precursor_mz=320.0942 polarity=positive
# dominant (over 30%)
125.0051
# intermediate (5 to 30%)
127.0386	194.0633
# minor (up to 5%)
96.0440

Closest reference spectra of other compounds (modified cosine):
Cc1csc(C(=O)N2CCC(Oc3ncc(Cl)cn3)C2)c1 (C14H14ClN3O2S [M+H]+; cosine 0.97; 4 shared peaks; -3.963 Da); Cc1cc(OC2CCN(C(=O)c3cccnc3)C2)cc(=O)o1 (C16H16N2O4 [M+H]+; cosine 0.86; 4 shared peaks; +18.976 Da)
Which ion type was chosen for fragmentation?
[M+H]+
Candidate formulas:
C8H21N3O6S2 (-0.8 ppm), C16H17NO4S (-2.8 ppm), C10H16F3NO7 (-3.0 ppm); 30 CHNOPSFCl formulas within 5 ppm
Deduce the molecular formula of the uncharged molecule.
C16H17NO4S
Peak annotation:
194.0633 C10H12NOS+; 127.0386 C6H7O3+; 125.0051 C6H5OS+; 96.0440 C5H6NO+
Structure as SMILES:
s1c(C)ccc1C(=O)N1CCC(Oc2cc(C)oc(=O)c2)C1
Instrument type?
Orbitrap ID-X
Energy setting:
30% (normalized)
